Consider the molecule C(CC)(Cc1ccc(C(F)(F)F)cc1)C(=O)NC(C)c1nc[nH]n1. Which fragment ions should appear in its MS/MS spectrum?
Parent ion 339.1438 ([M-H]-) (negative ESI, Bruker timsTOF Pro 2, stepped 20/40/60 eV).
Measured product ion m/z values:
94.042: 57;
111.068: 15;
145.027: 3 (C7H4F3-);
181.084: 5 (C11H11F2-);
198.030: 3;
199.074: 3 (C11H10F3-);
227.069: 4 (C12H10F3O-);
244.096: 31 (C12H13F3NO-);
339.144: 100 (C16H18F3N4O-)
CCS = 181.2
